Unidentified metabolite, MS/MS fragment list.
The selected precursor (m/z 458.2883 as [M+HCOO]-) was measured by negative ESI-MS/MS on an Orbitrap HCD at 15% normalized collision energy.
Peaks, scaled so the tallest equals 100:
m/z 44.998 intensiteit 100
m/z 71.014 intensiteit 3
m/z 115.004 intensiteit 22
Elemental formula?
C22H35N7O
Annotated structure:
CCCNc1cc(N2CCC(CCC(=O)NCc3c(C)nn(C)c3C)CC2)ncn1
Compound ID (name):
3-{1-[6-(propylamino)pyrimidin-4-yl]piperidin-4-yl}-N-[(1,3,5-trimethyl-1H-pyrazol-4-yl)methyl]propanamide
